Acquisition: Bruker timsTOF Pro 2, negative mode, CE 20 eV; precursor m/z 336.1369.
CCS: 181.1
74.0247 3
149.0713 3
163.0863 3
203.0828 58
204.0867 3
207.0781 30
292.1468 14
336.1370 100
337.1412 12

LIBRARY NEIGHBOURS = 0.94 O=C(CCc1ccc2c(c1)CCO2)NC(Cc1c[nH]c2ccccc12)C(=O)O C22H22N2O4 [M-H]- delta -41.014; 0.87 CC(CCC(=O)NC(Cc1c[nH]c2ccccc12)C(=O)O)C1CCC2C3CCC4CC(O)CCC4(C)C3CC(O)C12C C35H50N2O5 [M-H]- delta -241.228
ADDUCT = [M-H]-
NEUTRAL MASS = 337.1426
FORMULA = C19H19N3O3
NEUTRAL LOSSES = CO2 (carbon dioxide) to 292.1468
DIAGNOSTIC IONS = 74.0247 = glycinate
SMILES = O=C(CCc1ccccn1)NC(Cc1c[nH]c2ccccc12)C(=O)O
